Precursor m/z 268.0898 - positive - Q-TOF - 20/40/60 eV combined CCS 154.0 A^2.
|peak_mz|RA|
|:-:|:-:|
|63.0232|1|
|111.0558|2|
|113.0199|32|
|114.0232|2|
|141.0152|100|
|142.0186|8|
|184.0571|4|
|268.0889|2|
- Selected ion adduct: [M+H]+
- What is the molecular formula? C12H11F2N3O2
- Putative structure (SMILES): C(=O)(NC(C)c1nc(C)no1)c1ccc(F)cc1F
- Name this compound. 2,4-difluoro-N-[1-(3-methyl-1,2,4-oxadiazol-5-yl)ethyl]benzamide
